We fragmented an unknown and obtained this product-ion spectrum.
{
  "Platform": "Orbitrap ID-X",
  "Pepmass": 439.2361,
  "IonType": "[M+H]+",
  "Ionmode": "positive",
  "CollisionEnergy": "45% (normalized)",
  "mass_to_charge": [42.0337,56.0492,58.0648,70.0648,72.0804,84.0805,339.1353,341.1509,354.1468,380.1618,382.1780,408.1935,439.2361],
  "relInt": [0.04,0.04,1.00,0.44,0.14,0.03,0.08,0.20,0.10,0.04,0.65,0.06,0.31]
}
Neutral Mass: 438.2280
Formula: C25H26N8
Smiles: Cc1nc(-c2cnn(C)c2)nc2c1[nH]c1ncc(-c3ccc(N4CCN(C)CC4)cc3)cc12
